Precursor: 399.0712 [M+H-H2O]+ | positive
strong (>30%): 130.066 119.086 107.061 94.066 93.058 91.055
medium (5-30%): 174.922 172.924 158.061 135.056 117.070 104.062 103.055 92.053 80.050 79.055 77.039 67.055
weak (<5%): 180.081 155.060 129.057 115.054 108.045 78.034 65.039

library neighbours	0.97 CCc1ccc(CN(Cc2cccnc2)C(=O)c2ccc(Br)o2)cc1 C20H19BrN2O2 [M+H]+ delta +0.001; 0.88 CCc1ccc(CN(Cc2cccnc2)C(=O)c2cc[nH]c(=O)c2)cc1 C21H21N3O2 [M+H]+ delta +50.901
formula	C20H21BrN2O3
fragments	158.061 C10H8NO+, 135.056 C7H7N2O+, 130.066 C9H8N+, 107.061 C6H7N2+, 94.066 C6H8N+, 93.058 C6H7N+, 80.050 C5H6N+, 77.039 C6H5+
diagnostic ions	77.039 = phenyl
smiles	O=C(Nc1cccc(C(=O)NC2CCC(O)CC2)c1)c1cccc(Br)c1
instrument	Bruker timsTOF Pro 2
collision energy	60 eV
ccs	188.7
